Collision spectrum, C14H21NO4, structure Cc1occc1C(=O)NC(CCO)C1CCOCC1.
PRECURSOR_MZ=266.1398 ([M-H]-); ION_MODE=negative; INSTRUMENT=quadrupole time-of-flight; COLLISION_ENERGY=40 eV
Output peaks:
DOMINANT (above 30% of base peak): 81.035 [C5H5O-]	124.040 [C6H6NO2-] | INTERMEDIATE (5-30%): 110.061 [C6H8NO-]	140.071 [C7H10NO2-]	150.056 [C8H8NO2-] | MINOR (below 5%): 83.052 [C5H7O-]	108.044 [C6H6NO-]
CCS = 165.1
